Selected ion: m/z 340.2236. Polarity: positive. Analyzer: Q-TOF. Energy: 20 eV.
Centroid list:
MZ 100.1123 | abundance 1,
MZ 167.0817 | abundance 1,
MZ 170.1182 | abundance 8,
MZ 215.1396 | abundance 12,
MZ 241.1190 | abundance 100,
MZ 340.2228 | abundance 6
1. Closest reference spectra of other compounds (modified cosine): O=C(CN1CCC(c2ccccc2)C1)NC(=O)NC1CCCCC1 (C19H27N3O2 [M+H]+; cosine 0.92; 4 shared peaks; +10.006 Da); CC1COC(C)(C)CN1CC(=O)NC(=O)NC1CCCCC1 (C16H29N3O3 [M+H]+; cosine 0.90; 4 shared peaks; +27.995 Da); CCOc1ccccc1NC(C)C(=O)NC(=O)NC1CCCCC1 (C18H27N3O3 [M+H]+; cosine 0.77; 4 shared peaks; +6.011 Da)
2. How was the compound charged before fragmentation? [M+H]+
3. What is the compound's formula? C17H29N3O4
4. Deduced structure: CCOC(=O)C1CCCN(CC(=O)NC(=O)NC2CCCCC2)C1
